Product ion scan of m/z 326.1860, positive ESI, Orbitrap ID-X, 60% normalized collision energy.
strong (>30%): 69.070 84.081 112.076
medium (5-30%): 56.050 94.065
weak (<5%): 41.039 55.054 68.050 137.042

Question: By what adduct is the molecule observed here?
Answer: [M+H]+
Question: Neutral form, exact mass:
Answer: 325.1790
Question: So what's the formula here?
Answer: C19H23N3O2
Question: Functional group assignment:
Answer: amide, benzene ring, piperidine
Question: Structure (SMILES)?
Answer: n1oc(-c2ccccc2)nc1C1CCN(C(=O)C2CCCC2)CC1
Question: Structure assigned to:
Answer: 1-CYCLOPENTANECARBONYL-4-(5-PHENYL-1,2,4-OXADIAZOL-3-YL)PIPERIDINE
